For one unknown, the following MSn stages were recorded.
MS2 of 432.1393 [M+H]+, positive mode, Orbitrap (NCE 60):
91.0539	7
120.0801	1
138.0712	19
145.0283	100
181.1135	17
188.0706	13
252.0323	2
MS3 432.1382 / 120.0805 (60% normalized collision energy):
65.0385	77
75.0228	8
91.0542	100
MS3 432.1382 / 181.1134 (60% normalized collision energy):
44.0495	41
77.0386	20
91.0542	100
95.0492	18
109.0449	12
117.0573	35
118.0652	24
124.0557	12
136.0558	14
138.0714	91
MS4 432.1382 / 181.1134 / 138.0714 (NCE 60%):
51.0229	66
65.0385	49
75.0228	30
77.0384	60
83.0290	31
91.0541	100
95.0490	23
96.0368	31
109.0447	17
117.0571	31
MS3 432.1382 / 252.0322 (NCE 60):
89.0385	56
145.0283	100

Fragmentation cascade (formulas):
C21H23FN3O4S+, minus C13H13FN2O4S gives C8H10N+
C21H23FN3O4S+, minus C11H9NO4S gives C10H14FN2+, minus C2H5N gives C8H9FN+
C21H23FN3O4S+, minus C10H13FN2 gives C11H10NO4S+
{"formula": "C21H22FN3O4S", "smiles": "O=C(NCCS(=O)(=O)N1CCN(c2ccccc2F)CC1)c1cc2ccccc2o1"}
